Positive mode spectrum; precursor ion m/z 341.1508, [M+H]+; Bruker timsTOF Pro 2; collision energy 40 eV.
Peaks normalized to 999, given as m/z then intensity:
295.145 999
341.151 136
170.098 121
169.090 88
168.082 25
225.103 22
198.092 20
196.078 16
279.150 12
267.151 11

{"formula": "C19H20N2O4", "smiles": "O=C(c1cc(C2CC2)nc2ccccc12)N1CCCC(O)(C(=O)O)C1"}
